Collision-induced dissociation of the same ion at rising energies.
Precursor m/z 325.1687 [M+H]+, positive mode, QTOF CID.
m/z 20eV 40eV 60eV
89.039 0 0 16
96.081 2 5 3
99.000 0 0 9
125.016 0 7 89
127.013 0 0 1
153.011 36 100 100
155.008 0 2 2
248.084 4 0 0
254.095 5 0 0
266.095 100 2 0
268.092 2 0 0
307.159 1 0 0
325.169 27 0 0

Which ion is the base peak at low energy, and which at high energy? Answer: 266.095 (C14H17ClNO2+) and 153.011 (C8H6ClO+), respectively.
Question: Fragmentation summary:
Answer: 266.095 C14H17ClNO2+, 153.011 C8H6ClO+, 125.016 C7H6Cl+, 89.039 C7H5+
Question: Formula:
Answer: C17H25ClN2O2
Question: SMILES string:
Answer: Cc1ccc(C(=O)N2CCC(CO)(NC(C)C)CC2)c(Cl)c1
Question: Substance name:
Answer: [1-(2-chloro-4-methylbenzoyl)-4-[(propan-2-yl)amino]piperidin-4-yl]methanol
